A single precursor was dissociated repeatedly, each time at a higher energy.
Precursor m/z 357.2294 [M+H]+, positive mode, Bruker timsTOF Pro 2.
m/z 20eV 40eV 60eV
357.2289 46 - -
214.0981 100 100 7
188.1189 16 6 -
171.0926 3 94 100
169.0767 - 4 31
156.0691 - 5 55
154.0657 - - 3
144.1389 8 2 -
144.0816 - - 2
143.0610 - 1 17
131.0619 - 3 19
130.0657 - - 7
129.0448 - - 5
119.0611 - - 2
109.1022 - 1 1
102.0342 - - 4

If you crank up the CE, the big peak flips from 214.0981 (C12H12N3O+) to 171.0926 (C11H11N2+).
1. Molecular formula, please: C20H28N4O2
2. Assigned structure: CC1(CNC(=O)NCc2nc3ccccc3n2C2CC2)CCCCC1O
